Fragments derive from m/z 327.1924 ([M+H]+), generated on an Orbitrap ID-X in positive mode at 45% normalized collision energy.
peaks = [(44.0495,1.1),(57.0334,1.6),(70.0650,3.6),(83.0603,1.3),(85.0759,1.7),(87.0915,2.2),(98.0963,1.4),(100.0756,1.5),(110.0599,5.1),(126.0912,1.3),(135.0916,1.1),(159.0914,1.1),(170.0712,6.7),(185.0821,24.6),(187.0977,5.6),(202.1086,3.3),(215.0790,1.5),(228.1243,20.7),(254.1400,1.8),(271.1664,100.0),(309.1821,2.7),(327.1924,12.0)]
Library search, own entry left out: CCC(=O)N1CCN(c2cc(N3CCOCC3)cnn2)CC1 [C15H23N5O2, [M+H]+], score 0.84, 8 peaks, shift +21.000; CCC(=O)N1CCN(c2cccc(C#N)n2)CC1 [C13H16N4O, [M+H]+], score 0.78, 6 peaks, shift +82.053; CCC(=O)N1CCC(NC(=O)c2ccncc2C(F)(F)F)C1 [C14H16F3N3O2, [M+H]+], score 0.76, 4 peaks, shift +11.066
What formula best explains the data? C17H22N6O
Report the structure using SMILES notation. CCC(=O)N1CCN(c2ccc(Nc3cccc(C)n3)nn2)CC1
